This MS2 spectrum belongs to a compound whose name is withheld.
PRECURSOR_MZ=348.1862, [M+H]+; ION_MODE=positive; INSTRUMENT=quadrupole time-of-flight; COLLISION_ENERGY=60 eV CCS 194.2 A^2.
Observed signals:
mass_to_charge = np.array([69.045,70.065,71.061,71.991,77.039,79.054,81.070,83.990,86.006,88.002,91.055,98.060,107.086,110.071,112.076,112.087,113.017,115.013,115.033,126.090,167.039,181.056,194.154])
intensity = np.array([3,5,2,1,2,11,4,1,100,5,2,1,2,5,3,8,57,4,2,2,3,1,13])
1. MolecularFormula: C17H25N5OS
2. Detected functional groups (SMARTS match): amide; piperazine; imidazole
3. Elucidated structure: n12cc(C)nc1sc(N1CCN(C(=O)CCC3CCCC3)CC1)n2
